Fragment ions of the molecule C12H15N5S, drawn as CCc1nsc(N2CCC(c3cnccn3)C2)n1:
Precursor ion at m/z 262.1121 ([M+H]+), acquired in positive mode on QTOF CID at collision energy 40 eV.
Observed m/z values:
262.113 8 C12H16N5S+
207.070 10
180.060 24 C8H10N3S+
175.098 29
165.049 17 C8H9N2S+
161.082 5
148.087 21 C8H10N3+
147.079 49 C8H9N3+
146.072 60 C8H8N3+
142.044 10 C5H8N3S+
133.076 71 C8H9N2+
131.061 100 C8H7N2+
121.077 30 C7H9N2+
119.061 39 C7H7N2+
118.053 30 C7H6N2+
115.033 12 C4H7N2S+
107.061 9 C6H7N2+
88.022 19
87.002 5 C2H3N2S+
81.045 5 C4H5N2+
CCS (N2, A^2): 159.6
